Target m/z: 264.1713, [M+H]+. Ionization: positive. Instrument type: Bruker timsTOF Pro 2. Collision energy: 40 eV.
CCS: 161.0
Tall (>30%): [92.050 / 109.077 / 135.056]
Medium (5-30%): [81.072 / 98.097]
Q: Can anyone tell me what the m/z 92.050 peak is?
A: C6H6N+
Q: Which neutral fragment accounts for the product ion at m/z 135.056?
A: C7H15NO
Q: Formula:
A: C14H21N3O2
Q: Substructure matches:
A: methoxy, urea, pyridine
Q: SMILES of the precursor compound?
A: COC1CCCCC1NC(=O)NCc1ccccn1
